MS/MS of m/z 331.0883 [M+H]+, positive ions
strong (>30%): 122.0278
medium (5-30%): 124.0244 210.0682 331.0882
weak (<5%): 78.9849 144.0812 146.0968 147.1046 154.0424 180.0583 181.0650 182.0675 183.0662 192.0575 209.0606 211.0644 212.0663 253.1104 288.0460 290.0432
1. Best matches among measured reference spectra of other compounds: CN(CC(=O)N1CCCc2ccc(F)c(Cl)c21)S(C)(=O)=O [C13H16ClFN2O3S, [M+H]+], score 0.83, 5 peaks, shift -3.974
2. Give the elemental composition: C14H19ClN2O3S
3. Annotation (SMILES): N1(C(=O)CN(C)S(C)(=O)=O)CCCc2cc(Cl)cc(C)c21
4. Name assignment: N-[2-(6-chloro-8-methyl-1,2,3,4-tetrahydroquinolin-1-yl)-2-oxoethyl]-N-methylmethanesulfonamide
5. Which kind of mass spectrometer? Bruker timsTOF Pro 2
6. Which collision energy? stepped 20/40/60 eV
7. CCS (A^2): 171.8
